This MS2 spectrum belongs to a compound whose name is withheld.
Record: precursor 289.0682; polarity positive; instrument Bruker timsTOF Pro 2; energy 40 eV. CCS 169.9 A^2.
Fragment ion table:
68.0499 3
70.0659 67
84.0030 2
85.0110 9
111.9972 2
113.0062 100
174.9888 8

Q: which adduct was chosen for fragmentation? [M+H]+. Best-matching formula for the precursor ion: C11H17N2O3S2+. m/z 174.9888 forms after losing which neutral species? C5H10N2O. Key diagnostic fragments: 70.0659 = pyrrolinium (proline/pyrrolidine immonium). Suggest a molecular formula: C11H16N2O3S2. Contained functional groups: amide, secondary amine, pyrrolidine, thiophene. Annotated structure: CS(=O)(=O)c1ccc(CNC(=O)C2CCCN2)s1.
